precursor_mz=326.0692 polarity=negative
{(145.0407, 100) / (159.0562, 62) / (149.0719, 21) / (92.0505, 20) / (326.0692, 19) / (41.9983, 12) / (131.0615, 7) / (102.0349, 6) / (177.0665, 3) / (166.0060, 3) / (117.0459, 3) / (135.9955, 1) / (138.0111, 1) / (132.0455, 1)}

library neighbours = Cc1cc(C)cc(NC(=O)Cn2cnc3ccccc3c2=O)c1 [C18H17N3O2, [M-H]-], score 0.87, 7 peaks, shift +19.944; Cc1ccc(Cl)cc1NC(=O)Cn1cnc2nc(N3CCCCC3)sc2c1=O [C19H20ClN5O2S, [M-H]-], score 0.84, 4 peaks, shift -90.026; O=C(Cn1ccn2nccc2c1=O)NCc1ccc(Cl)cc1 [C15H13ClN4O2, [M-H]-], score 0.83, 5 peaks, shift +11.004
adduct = [M-H]-
candidate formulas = C11H15F2NO8 (-0.3 ppm), C12H14ClF4N3O (+1.0 ppm), C17H14ClN3O2 (-3.0 ppm), C9H16Cl2FN7O (-3.9 ppm), C10H19ClN3O5P (+4.3 ppm); 36 CHNOPSFCl formulas within 5 ppm
formula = C17H14ClN3O2
precursor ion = C17H13ClN3O2-
fragments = 159.0562 C9H7N2O-; 145.0407 C8H5N2O-; 131.0615 C8H7N2-; 102.0349 C7H4N-; 41.9983 CNO-
smiles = O=C(Cn1cnc2ccccc2c1=O)NCc1ccc(Cl)cc1
instrument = Orbitrap ID-X, MSn scans merged into one pseudo-MS2
collision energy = merged NCE 20/30/40/60
